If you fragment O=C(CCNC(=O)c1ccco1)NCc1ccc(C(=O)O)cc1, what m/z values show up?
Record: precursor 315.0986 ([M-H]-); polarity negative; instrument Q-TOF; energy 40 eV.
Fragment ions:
mz:77.042; I:17
mz:110.025; I:29; ann:C5H4NO2-
mz:130.066; I:9; ann:C9H8N-
mz:132.048; I:5
mz:148.077; I:100; ann:C9H10NO-
mz:160.077; I:60; ann:C10H10NO-
mz:181.063; I:21; ann:C8H9N2O3-
